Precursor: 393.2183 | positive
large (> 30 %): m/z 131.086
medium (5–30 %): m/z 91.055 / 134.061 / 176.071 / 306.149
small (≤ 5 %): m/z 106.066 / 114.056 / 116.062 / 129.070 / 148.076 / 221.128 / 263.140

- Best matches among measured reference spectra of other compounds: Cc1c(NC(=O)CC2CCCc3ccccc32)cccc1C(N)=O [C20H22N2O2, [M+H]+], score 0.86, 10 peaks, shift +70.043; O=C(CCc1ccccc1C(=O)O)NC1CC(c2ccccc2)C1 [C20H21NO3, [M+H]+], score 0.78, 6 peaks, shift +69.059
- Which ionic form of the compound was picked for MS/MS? [M+H]+
- Candidate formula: C24H28N2O3
- Major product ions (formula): 306.149 C20H20NO2+, 176.071 C10H10NO2+, 134.061 C8H8NO+, 131.086 C10H11+, 114.056 C5H8NO2+, 91.055 C7H7+
- From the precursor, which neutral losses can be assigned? C4H9NO (morpholine) to 306.149
- In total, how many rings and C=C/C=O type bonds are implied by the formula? 12
- SMILES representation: Cc1c(NC(=O)CC2CCCc3ccccc32)cccc1C(=O)N1CCOCC1
- Which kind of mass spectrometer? Bruker timsTOF Pro 2
- Collision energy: 40 eV
- CCS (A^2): 198.9
